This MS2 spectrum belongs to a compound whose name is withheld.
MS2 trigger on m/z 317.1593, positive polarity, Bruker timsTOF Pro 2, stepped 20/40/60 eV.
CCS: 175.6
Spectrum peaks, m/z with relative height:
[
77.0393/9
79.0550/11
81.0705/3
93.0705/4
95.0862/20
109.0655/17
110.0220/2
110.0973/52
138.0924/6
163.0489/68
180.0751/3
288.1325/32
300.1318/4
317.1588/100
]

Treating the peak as [M+H]+ leaves a neutral of 317.1593 - 1.0073 = 316.1520 Da.
10 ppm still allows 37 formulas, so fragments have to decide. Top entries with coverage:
C9H17FN10O2 +0.1 ppm, 100%
C14H19F3N4O +2.9 ppm, 100%
C12H16N10O +3.7 ppm, 100%
C16H20N4O3 -4.8 ppm, 100%
Equally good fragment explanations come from C14H19F3N4O and C12H16N10O. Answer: C14H19F3N4O, with +2.9 ppm error and RDBE 6.
Explained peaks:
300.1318 C14H17F3N3O+, loss of ammonia (H3N)
288.1325 C13H17F3N3O+, loss of CH3N
163.0489 C6H6F3N2+, loss of C8H14N2O
138.0924 C8H12NO+, loss of C6H8F3N3
110.0973 C7H12N+, loss of C7H8F3N3O
109.0655 C7H9O+, loss of C7H11F3N4
95.0862 C7H11+, loss of C7H9F3N4O
Fragment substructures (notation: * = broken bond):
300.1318 *CC1(C(*)C(=O)NCc2cc(C(F)(F)F)nn2C)CCCC1
288.1325 *C(C(=O)NCc1cc(C(F)(F)F)nn1C)C1(*)CCCC1
163.0489 *Cc1cc(C(F)(F)F)nn1C
138.0924 *C(=O)C1NCC12CCCC2
Note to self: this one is Cn1nc(C(F)(F)F)cc1CNC(=O)C1NCC12CCCC2, C14H19F3N4O.
